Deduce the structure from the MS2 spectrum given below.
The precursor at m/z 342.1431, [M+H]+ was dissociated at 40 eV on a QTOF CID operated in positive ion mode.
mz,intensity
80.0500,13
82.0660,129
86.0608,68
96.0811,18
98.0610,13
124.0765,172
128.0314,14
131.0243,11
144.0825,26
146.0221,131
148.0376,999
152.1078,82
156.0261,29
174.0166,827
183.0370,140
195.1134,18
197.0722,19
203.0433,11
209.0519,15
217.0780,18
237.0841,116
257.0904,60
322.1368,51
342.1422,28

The [M+H]+ assignment implies a neutral mass of 342.1431 - 1.0073 = 341.1358 Da.
The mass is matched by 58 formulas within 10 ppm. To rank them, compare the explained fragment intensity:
C11H16FN9O3 -0.6 ppm, 100%
C16H18F3N3O2 +2.1 ppm, 100%
C14H15N9O2 +2.8 ppm, 98%
C14H23N5OS2 +4.2 ppm, 98%
No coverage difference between C16H18F3N3O2 and C11H16FN9O3 was observed; formula = C16H18F3N3O2 (+2.1 ppm, RDBE 8).
Reading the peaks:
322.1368 C16H18F2N3O2+, loss of hydrogen fluoride (FH)
257.0904 C12H12F3N2O+, loss of C4H7NO
183.0370 C8H5F2N2O+, loss of C8H14FNO
174.0166 C7H3F3NO+, loss of C9H16N2O
148.0376 C6H5F3N+, loss of C10H14N2O2
146.0221 C6H3F3N+, loss of C10H16N2O2
86.0608 C4H8NO+, loss of C12H11F3N2O
82.0660 C5H8N+, loss of C11H11F3N2O2
Likely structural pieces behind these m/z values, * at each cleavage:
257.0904 *C1CCN(C(=O)c2ccncc2C(F)(F)F)CC1
174.0166 *C(=O)c1ccncc1C(F)(F)F
148.0376 *c1ccncc1C(F)(F)F
146.0221 *c1ccncc1C(F)(F)F
In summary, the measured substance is FC(F)(F)c1cnccc1C(=O)N1CCC(N2CCCC2=O)CC1, of composition C16H18F3N3O2.
